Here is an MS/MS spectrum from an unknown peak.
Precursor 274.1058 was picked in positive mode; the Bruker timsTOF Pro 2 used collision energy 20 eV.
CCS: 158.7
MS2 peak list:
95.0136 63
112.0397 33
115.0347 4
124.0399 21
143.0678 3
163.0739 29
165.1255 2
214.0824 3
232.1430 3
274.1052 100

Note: [M+H-H2O]+ assumed; M = 274.1058 + 17.0033 = 291.1091 Da.
Mass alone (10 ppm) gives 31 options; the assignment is C13H16F3NO3, error +3.0 ppm, RDBE 5.
Sub-formulas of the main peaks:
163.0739 C8H10F3+, loss of C5H5NO2
124.0399 C6H6NO2+, loss of C7H9F3
115.0347 C6H5F2+, loss of C7H10FNO2
112.0397 C5H6NO2+, loss of C8H9F3
95.0136 C5H3O2+, loss of C8H12F3N
Verdict: O=C(NCC1(O)CCCC(C(F)(F)F)C1)c1ccco1 (formula C13H16F3NO3).
The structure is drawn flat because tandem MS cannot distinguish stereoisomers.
